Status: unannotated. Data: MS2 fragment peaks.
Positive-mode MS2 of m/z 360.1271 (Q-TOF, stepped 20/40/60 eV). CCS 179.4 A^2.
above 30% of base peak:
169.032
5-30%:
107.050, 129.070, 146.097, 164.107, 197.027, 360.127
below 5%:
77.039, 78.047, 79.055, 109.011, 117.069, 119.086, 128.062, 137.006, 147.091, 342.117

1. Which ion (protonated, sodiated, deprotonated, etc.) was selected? [M+H]+
2. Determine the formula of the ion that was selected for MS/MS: C19H22NO4S+
3. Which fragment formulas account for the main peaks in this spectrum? 169.032 C8H9O2S+; 164.107 C10H14NO+; 146.097 C10H12N+
4. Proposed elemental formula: C19H21NO4S
5. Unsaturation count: 10
6. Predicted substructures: amide, sulfone, alcohol, benzene ring
7. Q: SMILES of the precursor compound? CS(=O)(=O)c1ccccc1CC(=O)N1CCc2ccccc2C1CO
